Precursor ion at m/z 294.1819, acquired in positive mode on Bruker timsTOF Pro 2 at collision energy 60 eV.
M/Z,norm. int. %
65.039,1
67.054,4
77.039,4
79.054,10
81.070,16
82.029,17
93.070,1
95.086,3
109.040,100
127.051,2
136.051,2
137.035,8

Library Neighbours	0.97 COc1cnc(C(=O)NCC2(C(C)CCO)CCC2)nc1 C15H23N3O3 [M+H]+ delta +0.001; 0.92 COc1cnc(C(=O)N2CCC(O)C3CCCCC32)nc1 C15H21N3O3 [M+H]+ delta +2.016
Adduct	[M+H]+
Neutral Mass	293.1739
Formula	C15H23N3O3
Precursor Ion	C15H24N3O3+
Groups	amide, alcohol, methoxy, pyrimidine
Smiles	COc1cnc(C(=O)NCC2(CCO)CCCCC2)nc1
Name	N-{[1-(2-hydroxyethyl)cyclohexyl]methyl}-5-methoxypyrimidine-2-carboxamide
